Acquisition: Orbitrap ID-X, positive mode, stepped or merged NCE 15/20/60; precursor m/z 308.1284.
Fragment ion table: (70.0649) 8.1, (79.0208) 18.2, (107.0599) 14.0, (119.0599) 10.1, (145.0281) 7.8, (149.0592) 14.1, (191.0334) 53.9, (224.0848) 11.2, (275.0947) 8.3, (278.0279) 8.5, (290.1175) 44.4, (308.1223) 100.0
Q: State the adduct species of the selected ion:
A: [M+H]+
Q: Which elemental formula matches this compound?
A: C19H17NO3
Q: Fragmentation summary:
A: 290.1175 C19H16NO2+; 275.0947 C18H13NO2+; 145.0281 C9H5O2+
Q: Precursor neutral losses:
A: H2O (water) to 290.1175
Q: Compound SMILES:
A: Cc1cc(C)c(NC(=O)c2cc3ccccc3c(=O)o2)c(C)c1
